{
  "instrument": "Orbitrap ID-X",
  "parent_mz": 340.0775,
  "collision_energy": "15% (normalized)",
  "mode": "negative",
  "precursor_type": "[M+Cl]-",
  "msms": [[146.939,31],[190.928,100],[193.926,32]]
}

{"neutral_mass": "305.1086", "formula": "C16H19NO3S"}
